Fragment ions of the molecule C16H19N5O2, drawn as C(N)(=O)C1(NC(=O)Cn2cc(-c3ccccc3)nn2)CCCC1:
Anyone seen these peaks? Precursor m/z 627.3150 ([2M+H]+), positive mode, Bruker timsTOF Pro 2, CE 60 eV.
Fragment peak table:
big peaks (> 30 %)	84.081, 184.112, 213.137, 241.133, 269.140
mid-size peaks (5–30 %)	83.072, 96.081, 112.076, 125.085, 130.064, 148.076, 196.113
